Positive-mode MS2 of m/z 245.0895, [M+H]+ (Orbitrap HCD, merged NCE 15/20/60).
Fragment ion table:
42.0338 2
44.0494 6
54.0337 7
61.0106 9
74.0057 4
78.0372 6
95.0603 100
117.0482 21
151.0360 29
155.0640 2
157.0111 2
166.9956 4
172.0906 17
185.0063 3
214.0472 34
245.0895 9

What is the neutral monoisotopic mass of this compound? 244.0816
Give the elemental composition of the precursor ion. C9H17N4S2+
Top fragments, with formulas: 214.0472 C8H12N3S2+, 172.0906 C7H14N3S+, 151.0360 C4H11N2S2+, 117.0482 C4H9N2S+, 95.0603 C5H7N2+, 61.0106 C2H5S+, 54.0337 C3H4N+, 44.0494 C2H6N+
What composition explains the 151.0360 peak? C4H11N2S2+
Neutral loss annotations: CH5N (methylamine) to 214.0472
Give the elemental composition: C9H16N4S2
What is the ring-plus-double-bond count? 4
What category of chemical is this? Azoles / Imidazoles
Functional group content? thioether; imidazole
Putative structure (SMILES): CN=C(S)NCCSCc1nc[nH]c1C
Chemical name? Metiamide
